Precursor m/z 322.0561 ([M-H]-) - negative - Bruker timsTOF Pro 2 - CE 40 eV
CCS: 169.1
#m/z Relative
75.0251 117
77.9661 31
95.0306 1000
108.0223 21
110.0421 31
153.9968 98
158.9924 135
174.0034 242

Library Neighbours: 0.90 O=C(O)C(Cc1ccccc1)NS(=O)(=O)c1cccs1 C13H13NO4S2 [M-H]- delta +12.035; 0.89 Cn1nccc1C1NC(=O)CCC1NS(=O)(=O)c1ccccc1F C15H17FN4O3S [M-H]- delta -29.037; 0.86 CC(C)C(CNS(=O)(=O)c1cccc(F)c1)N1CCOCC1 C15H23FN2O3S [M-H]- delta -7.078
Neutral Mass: 323.0628
Formula: C15H14FNO4S
Precursor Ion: C15H13FNO4S-
Smiles: O=C(O)C(Cc1ccccc1)NS(=O)(=O)c1ccccc1F
